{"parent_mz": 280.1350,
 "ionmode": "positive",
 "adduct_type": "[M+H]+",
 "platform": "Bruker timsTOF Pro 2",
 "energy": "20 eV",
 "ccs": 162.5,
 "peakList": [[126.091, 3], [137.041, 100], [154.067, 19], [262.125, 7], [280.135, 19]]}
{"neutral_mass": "279.1271", "fragments": "262.125 C15H17FNO2+, 154.067 C8H9FNO+, 137.041 C8H6FO+, 126.091 C7H12NO+", "formula": "C15H18FNO3", "smiles": "O=C(NC1CCC(C(=O)O)CC1)c1cc(C)ccc1F"}
